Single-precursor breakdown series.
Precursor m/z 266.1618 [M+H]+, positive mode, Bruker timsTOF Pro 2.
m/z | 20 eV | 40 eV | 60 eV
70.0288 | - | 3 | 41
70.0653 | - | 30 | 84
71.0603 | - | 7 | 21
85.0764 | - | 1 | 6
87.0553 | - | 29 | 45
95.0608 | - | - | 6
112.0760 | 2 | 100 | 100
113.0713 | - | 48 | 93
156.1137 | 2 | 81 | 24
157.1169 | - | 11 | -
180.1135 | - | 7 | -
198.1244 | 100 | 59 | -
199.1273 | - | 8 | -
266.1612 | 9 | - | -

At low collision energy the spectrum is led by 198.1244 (C9H16N3O2+); at high energy, 112.0760 (C6H10NO+) takes over.
1. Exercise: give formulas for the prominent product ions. 198.1244 C9H16N3O2+; 156.1137 C7H14N3O+; 113.0713 C5H9N2O+; 112.0760 C6H10NO+; 87.0553 C3H7N2O+; 71.0603 C3H7N2+; 70.0653 C4H8N+; 70.0288 C3H4NO+
2. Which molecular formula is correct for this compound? C12H19N5O2
3. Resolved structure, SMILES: c1cncn1CCNC(=O)N1CCN(C(C)=O)CC1
